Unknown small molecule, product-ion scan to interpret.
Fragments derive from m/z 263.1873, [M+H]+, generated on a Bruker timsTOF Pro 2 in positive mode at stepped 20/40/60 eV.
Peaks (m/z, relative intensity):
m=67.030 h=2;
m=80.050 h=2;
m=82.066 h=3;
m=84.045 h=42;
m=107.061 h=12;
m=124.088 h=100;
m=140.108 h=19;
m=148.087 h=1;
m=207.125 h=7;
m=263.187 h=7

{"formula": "C14H22N4O", "smiles": "Cc1cc(C)nc(NC2CC(=O)N(C(C)(C)C)C2)n1"}
